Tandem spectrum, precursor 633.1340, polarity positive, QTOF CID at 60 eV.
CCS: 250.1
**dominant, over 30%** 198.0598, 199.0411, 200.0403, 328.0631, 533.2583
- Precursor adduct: [2M+Na]+
- Formula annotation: C15H15NO4S
- Number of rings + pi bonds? 9
- Please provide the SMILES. Cc1c(C(=O)NC2(C(=O)O)CCSC2)oc2ccccc12
